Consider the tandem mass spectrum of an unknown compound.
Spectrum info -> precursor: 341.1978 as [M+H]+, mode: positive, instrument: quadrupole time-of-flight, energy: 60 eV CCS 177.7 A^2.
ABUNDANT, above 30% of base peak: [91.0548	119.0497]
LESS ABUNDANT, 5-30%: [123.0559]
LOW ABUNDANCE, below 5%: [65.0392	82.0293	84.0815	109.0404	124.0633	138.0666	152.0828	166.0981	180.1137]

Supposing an [M+H]+ ion, M works out to 341.1978 - 1.0073 = 340.1905 Da.
formula_candidates=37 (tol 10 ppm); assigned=C19H24N4O2; error=+1.8 ppm; rdbe=10
Explaining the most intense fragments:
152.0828 C7H10N3O+, loss of C12H15NO
138.0666 C6H8N3O+, loss of C13H17NO
123.0559 C6H7N2O+, loss of C13H18N2O
119.0497 C8H7O+, loss of C11H18N4O
91.0548 C7H7+, loss of C12H18N4O2
The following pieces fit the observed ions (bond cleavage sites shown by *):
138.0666 *N(*)c1cc(C)nc(OC)n1
123.0559 *c1cc(C)nc(OC)n1
119.0497 *C(=O)c1cccc(C)c1
91.0548 *c1cccc(C)c1
The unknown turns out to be 1-(2-methoxy-6-methylpyrimidin-4-yl)-4-(3-methylbenzoyl)-1,4-diazepane; its formula is C19H24N4O2 and its SMILES is COc1nc(C)cc(N2CCCN(C(=O)c3cccc(C)c3)CC2)n1.
